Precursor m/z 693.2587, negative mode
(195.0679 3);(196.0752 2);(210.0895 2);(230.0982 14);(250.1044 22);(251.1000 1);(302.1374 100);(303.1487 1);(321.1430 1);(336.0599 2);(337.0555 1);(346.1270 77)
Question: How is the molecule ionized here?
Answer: [2M-H]-
Question: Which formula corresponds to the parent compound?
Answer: C16H20F3NO4
Question: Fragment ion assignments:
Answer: 346.1270 C16H19F3NO4-, 302.1374 C15H19F3NO2-, 250.1044 C14H14F2NO-
Question: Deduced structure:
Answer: COc1cccc(C(C(=O)O)N2CCC(OC)(C(F)(F)F)CC2)c1
Question: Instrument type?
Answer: Bruker timsTOF Pro 2
Question: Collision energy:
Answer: stepped 20/40/60 eV
Question: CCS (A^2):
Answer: 268.8
